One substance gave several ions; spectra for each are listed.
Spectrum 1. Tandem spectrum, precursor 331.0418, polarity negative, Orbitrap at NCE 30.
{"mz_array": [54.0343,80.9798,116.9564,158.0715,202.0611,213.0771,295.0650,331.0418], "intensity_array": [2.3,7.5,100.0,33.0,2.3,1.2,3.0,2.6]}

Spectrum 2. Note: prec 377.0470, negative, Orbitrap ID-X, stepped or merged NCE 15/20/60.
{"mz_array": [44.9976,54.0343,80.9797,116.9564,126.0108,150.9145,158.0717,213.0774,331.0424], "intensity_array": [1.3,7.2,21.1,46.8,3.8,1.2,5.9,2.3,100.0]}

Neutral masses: 332.0491 from 331.0418 as [M-H]-; 332.0488 from 377.0470 as [M+HCOO]-.
Question: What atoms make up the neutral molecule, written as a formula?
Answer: C15H13ClN4OS
Question: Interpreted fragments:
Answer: from the [M+HCOO]- precursor, 331.0424 C15H12ClN4OS-; 158.0717 C9H8N3-; 116.9564 C4H2ClS-; 80.9797 C4HS-
Question: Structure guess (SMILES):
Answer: Cn1nc(-c2ccncc2)cc1CNC(=O)c1ccc(Cl)s1
